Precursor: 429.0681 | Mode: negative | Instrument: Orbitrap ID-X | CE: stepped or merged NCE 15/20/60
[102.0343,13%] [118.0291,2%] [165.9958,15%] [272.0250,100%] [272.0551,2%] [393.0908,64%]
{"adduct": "[M+Cl]-", "formula": "C21H18N2O4S", "precursor_ion": "C21H18ClN2O4S-", "fragments": "393.0908 C21H17N2O4S-, 102.0343 C7H4N-", "neutral_losses": "ClH (hydrogen chloride) to 393.0908", "smiles": "COc1ccc(CN(C2=NS(=O)(=O)c3ccccc32)c2ccc(O)cc2)cc1"}
